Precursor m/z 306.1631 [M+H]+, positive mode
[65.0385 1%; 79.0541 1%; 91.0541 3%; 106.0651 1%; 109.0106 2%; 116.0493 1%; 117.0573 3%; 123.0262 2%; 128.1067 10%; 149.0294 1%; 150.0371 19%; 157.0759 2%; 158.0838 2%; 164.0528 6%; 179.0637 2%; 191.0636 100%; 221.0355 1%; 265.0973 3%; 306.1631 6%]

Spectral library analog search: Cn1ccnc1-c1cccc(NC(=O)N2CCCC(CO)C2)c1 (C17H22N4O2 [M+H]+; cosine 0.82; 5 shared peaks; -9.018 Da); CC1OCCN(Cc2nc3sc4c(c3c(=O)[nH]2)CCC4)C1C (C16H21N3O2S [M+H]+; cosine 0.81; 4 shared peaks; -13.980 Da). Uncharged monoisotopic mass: 305.1562. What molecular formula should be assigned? C16H23N3OS. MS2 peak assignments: 191.0636 C10H11N2S+; 128.1067 C7H14NO+. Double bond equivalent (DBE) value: 7. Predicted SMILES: Cc1nc(C)c2c(C)c(CNCC3CCCCO3)sc2n1. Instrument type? Orbitrap ID-X. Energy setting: NCE 15/20/30/60 merged.
